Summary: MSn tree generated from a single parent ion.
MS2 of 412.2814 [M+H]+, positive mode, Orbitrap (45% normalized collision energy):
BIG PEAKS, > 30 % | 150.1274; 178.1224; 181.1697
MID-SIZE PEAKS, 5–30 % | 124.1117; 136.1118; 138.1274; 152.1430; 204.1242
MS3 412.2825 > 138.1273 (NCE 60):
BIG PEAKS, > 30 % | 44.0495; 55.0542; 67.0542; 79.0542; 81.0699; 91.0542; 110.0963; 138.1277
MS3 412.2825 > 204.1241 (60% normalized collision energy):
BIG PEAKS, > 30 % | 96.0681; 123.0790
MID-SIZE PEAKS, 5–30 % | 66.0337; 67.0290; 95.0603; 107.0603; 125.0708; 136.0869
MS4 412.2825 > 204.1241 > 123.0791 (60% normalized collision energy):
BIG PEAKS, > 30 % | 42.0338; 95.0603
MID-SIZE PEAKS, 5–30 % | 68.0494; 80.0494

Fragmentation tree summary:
C22H34N7O+ -(C13H18N6O)-> C9H16N+
C22H34N7O+ -(C12H20N2O)-> C10H14N5+
Which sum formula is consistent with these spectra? C22H33N7O
Molecular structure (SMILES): Cc1cc(C)nc(-n2nc(C)cc2NC(=O)CN2CCCC3(CCN(C)CC3)C2)n1
